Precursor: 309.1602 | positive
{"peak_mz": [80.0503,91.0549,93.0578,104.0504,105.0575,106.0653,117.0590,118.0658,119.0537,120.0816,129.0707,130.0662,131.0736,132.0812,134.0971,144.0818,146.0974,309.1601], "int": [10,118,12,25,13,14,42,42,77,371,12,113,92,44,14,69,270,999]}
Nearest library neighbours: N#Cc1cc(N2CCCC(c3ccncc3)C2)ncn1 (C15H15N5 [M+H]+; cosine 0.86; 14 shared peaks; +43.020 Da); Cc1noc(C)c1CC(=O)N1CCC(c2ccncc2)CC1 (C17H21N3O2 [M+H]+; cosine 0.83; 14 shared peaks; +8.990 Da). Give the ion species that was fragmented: [M+H]+. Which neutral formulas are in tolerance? C19H20N2O2 (+1.4 ppm), C16H21FN2O3 (-2.3 ppm), C17H25O3P (-3.9 ppm), C12H25N2O5P (+9.1 ppm); 26 CHNOPSFCl formulas within 10 ppm. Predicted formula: C19H20N2O2. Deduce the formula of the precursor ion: C19H21N2O2+. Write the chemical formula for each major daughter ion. 146.0974 C10H12N+; 120.0816 C8H10N+; 91.0549 C7H7+. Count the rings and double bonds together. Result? 11. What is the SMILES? O=C(C1COc2ccccc21)N1CCCC(c2ccncc2)C1. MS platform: Bruker timsTOF Pro 2. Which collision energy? 20/40/60 eV combined. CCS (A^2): 170.2.
